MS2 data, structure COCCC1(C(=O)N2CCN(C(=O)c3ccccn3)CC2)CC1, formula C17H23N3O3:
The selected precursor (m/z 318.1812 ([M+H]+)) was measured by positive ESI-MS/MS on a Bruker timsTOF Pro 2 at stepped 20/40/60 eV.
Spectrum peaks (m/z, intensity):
67.0550	98	C5H7+
78.0345	66	C5H4N+
85.0654	513	C5H9O+
95.0496	98	C6H7O+
127.0758	999	C7H11O2+
145.0765	28	C9H9N2+
175.0870	80	C10H11N2O+
206.1293	82
286.1559	53	C16H20N3O2+
318.1818	95	C17H24N3O3+
Ion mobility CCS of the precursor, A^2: 169.4
